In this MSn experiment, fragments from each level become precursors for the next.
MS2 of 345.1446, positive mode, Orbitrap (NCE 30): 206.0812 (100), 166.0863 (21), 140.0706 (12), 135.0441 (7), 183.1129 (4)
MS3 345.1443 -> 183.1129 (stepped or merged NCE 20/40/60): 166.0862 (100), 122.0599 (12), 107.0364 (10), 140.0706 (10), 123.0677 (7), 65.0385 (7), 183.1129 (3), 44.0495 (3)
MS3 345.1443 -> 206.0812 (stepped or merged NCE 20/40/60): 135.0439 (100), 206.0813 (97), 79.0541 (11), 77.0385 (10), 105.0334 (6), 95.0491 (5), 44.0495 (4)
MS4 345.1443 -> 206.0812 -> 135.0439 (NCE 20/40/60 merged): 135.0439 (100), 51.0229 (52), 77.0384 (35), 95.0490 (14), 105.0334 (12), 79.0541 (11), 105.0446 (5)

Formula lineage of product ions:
C18H21N2O5+ -(C9H6O3)-> C9H15N2O2+
C18H21N2O5+ -(C7H9NO2)-> C11H12NO3+ -(C3H5NO)-> C8H7O2+
Ion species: [M+H]+
Which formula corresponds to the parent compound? C18H20N2O5
Suggested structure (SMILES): COc1cc(C)n(CCNC(=O)Cc2ccc3c(c2)OCO3)c(=O)c1
What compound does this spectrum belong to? 2-(benzo[d][1,3]dioxol-5-yl)-N-(2-(4-methoxy-6-methyl-2-oxopyridin-1(2H)-yl)ethyl)acetamide
